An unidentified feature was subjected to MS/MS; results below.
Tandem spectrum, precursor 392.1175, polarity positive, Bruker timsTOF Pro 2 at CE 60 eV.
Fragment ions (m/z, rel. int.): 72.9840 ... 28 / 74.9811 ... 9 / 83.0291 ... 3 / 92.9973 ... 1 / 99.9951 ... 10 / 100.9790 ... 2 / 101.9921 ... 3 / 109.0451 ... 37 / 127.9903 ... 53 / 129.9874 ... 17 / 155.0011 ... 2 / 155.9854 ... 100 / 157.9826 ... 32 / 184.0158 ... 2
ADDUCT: [M+H]+
DIAGNOSTIC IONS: 109.0451 = fluorobenzyl
FORMULA: C19H19ClFN3O3
SMILES: CCOc1ncc(C(=O)NC2CCN(Cc3ccc(F)cc3)C2=O)cc1Cl
